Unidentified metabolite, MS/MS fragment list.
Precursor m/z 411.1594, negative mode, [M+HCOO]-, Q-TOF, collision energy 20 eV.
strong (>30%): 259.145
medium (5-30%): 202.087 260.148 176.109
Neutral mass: 366.1613. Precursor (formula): C19H27N2O6S-. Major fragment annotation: 259.145 C15H19N2O2-, 202.087 C12H12NO2-, 176.109 C11H14NO-. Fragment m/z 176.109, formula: C11H14NO-. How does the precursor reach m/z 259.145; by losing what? C4H8O4S. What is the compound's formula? C18H26N2O4S. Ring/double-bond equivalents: 7. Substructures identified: sulfone, methoxy, urea, benzene ring. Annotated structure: COc1ccc(C(NC(=O)N(CCS(C)(=O)=O)C2CC2)C2CC2)cc1.
